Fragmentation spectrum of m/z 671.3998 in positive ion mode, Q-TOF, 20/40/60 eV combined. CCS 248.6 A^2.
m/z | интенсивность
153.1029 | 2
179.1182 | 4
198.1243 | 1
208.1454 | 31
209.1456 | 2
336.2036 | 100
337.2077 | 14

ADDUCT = [2M+H]+
FORMULA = C16H25N5O3
SMILES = O=C1CN(C(=O)CN2CCCC(c3nnc(CC)o3)C2C)CCN1
